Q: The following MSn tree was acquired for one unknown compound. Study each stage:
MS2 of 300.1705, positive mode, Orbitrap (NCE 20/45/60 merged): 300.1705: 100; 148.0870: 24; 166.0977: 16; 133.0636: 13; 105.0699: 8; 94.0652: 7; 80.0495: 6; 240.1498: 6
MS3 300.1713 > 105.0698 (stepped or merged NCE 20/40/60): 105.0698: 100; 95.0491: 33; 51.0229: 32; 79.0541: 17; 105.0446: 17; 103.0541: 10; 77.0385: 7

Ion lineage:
C17H22N3O2+ -(C9H13N3O2)-> C8H9+
1. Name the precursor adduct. [M+H]+
2. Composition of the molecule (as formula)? C17H21N3O2
3. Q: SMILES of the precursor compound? COC(=O)C1CCc2nnc(Cc3ccccc3C)n2CC1
